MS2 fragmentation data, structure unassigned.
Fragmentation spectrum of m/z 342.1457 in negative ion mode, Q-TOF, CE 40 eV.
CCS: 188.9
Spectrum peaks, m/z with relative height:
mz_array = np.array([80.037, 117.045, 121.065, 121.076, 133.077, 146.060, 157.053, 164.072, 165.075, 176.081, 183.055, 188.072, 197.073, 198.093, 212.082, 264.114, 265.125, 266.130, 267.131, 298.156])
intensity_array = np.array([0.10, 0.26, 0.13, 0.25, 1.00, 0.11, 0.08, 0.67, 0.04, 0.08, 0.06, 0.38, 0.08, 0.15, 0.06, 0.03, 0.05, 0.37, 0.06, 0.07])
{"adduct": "[M-H]-", "formula": "C18H21N3O4", "smiles": "COCc1cccc(C(=O)N2CCCCC2c2[nH]ncc2C(=O)O)c1"}
